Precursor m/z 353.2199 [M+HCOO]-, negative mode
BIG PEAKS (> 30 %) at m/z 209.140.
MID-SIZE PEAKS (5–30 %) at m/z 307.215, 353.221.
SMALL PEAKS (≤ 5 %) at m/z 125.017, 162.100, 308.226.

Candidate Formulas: C16H28N4O2 (+1.5 ppm), C11H29ClN8 (+4.3 ppm), C14H27F3N4 (+9.5 ppm); 10 CHNOPSFCl formulas within 10 ppm
Formula: C16H28N4O2
Fragments: 307.215 C16H27N4O2-, 209.140 C10H17N4O-
Smiles: Cc1nn(C)c(C)c1CCCNC(=O)NCCC1(O)CCC1
Name: 3-[2-(1-hydroxycyclobutyl)ethyl]-1-[3-(1,3,5-trimethyl-1H-pyrazol-4-yl)propyl]urea
Instrument: Bruker timsTOF Pro 2
Collision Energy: 20/40/60 eV combined
Ccs: 191.5
